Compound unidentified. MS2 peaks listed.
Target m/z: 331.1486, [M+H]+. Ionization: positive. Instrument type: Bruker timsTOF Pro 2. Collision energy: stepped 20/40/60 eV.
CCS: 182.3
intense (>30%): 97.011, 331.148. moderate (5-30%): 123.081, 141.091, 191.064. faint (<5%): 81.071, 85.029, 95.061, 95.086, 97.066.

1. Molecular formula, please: C18H22N2O2S
2. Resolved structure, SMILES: c1sccc1CN(C(=O)CCC1CCCCO1)c1cccnc1
